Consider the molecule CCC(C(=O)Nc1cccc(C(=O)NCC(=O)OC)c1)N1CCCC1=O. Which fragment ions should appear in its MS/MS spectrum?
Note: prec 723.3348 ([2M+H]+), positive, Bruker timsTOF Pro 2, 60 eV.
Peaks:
- > 30 %: 126.0918
- 5–30 %: 154.0868 273.1231
Ion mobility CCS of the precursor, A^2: 260.1
